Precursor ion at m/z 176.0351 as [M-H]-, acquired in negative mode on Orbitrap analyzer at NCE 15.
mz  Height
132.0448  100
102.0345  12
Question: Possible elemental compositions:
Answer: C7H9F2NS (0.0 ppm), C9H7NO3 (-1.2 ppm), C4H8ClN5O (+3.6 ppm)
Question: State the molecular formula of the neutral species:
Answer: C9H7NO3
Question: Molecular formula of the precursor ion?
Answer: C9H6NO3-
Question: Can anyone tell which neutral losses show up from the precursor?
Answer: CO2 (carbon dioxide) to 132.0448
Question: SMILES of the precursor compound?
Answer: C(C(=O)O)c1noc2ccccc12
